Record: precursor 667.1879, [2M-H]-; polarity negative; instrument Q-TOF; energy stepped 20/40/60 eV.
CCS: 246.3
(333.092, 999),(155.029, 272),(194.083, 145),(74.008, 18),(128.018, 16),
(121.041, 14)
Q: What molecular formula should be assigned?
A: C16H18N2O4S
Q: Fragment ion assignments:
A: 194.083 C10H12NO3-, 155.029 C6H7N2OS-
Q: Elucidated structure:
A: COc1ccc(C(CC(=O)O)NC(=O)CCc2nccs2)cc1
